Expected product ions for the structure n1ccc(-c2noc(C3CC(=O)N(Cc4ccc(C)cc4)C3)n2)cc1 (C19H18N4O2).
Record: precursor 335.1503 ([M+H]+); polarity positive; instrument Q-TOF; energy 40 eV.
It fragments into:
121.0401 | 100 / 335.1503 | 50 / 174.0663 | 15 / 105.0451 | 11 / 105.0701 | 8 / 120.0557 | 4
